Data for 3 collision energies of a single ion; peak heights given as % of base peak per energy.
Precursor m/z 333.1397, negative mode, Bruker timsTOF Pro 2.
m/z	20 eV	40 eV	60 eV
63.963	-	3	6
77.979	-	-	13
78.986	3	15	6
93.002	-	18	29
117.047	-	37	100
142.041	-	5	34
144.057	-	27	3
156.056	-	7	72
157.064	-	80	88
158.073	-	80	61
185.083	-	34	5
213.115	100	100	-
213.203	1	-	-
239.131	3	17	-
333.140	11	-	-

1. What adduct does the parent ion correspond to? [M-H]-
2. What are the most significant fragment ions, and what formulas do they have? 239.131 C14H15N4-, 213.115 C12H13N4-, 185.083 C10H9N4-, 158.073 C9H8N3-, 156.056 C9H6N3-, 144.057 C8H6N3-, 142.041 C8H4N3-, 93.002 C2H5O2S-
3. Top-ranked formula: C16H22N4O2S
4. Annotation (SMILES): CC(CS(C)(=O)=O)N(Cc1nc(N)c2ccccc2n1)C1CC1
5. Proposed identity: 2-{[cyclopropyl(1-methanesulfonylpropan-2-yl)amino]methyl}quinazolin-4-amine
